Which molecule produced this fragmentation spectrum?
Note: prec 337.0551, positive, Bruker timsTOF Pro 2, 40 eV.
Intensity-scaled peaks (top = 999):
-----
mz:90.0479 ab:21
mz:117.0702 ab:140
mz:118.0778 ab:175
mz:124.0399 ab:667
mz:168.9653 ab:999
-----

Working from [M+H]+: M = 337.0551 - 1.0073 = 336.0478 Da.
Elemental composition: C15H17BrN2O2, +1.4 ppm, RDBE 8.
With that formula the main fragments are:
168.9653 C7H6Br+, loss of C8H12N2O2
124.0399 C6H6NO2+, loss of C9H12BrN
118.0778 C9H10+, loss of C6H8BrN2O2
117.0702 C9H9+, loss of C6H9BrN2O2
Interpreted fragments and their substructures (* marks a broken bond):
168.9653 *C(*)c1ccc(Br)cc1
124.0399 *C(=O)c1ncoc1CC
118.0778 *CC(C)c1ccc(*)cc1
117.0702 *CC(C)c1ccc(*)cc1
The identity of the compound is CCc1ocnc1C(=O)NCC(C)c1ccc(Br)cc1, formula C15H17BrN2O2.
Heads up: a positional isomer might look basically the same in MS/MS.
